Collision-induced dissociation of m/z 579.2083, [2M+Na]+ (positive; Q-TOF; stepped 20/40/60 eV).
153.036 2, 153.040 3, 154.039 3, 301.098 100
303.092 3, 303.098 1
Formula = C14H18N2O2S
Smiles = c1c(C(=O)N(C)Cc2cc(C)on2)sc(C)c1CC
